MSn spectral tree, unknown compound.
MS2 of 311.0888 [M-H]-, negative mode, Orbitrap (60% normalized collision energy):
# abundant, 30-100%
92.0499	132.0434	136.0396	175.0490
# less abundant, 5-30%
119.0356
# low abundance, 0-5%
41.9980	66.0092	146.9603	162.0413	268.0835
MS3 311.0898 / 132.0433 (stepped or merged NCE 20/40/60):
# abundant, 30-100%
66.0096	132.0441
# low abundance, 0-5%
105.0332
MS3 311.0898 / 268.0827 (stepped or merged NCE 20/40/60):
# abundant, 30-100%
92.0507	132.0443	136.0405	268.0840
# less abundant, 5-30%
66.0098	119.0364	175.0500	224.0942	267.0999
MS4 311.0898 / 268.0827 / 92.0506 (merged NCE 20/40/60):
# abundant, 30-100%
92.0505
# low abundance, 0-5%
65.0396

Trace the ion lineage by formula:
C14H11N6O3-, minus C8H7N2O3 gives C6H4N4-
C14H11N6O3-, minus CHNO gives C13H10N5O2-, minus C7H4N4O2 gives C6H6N-
- Formula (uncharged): C14H12N6O3
- Which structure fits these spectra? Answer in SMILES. Nc1nc(=O)c2nc(CNc3ccc(C(=O)O)cc3)cnc2[nH]1
